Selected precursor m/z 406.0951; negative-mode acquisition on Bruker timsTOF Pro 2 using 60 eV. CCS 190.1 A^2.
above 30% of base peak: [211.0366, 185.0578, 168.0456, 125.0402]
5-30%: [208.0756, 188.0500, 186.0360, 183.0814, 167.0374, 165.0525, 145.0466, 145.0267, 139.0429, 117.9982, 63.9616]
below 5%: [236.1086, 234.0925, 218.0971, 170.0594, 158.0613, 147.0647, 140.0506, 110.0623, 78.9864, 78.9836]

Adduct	[M+HCOO]-
Formula	C16H18F3NO3S
Fragments	185.0578 C10H8F3-; 125.0402 C10H5-; 63.9616 O2S-
Smiles	O=C(NC1CCS(=O)(=O)CC1)C1CC1c1ccccc1C(F)(F)F
